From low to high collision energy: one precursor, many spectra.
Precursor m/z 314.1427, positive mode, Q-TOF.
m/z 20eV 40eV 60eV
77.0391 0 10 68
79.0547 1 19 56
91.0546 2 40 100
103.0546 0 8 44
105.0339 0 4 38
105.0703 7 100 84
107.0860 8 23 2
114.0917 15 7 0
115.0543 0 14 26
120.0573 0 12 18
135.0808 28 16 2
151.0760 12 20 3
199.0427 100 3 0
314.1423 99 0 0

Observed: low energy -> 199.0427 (C9H11O3S+) base peak; high energy -> 91.0546 (C7H7+) base peak.
1. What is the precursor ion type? [M+H]+
2. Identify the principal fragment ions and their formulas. 199.0427 C9H11O3S+; 135.0808 C9H11O+; 120.0573 C8H8O+; 115.0543 C9H7+; 114.0917 C6H12NO+; 107.0860 C8H11+; 105.0703 C8H9+; 103.0546 C8H7+
3. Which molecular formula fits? C15H23NO4S
4. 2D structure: COc1ccc(S(=O)(=O)N2CC(C)C(CO)C2)c(C)c1C
5. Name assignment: [(3S,4S)-1-(4-methoxy-2,3-dimethylbenzenesulfonyl)-4-methylpyrrolidin-3-yl]methanol
